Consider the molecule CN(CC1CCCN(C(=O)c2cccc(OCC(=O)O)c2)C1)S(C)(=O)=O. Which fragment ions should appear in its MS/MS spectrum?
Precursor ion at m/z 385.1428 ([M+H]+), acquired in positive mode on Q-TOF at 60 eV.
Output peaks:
MAJOR (> 30 %): 93.0342	109.0293	121.0294	151.0401	179.0368
MODERATE (5–30 %): 75.0237	77.0393	81.0339	92.0262	95.0499	105.0342	107.0133	123.0449
MINOR (≤ 5 %): 74.0165	133.0290
CCS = 185.8
